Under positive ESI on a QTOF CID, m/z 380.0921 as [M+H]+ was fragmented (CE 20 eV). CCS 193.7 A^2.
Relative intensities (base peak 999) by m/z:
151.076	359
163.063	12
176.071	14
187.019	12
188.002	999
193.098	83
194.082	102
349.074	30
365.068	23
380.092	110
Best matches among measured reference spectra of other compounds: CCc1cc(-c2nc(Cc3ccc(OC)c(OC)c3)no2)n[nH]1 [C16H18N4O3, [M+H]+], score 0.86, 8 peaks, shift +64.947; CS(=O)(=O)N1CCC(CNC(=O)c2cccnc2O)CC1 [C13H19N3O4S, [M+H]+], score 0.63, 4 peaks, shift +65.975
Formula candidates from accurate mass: C16H17N3O6S (+2.7 ppm), C13H16ClF2N5O4 (-2.8 ppm), C13H21ClF3NO4S (+4.3 ppm), C20H9N7O2 (+8.0 ppm), C16H14FN3O7 (+8.6 ppm); 141 CHNOPSFCl formulas within 10 ppm
Anyone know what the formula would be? C16H17N3O6S
Q: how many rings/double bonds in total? 10
Groups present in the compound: methoxy; sulfonamide; benzene ring; furan
What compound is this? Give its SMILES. COc1ccc(Cc2noc(-c3cc(S(N)(=O)=O)oc3C)n2)cc1OC
Name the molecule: 4-{3-[(3,4-dimethoxyphenyl)methyl]-1,2,4-oxadiazol-5-yl}-5-methylfuran-2-sulfonamide
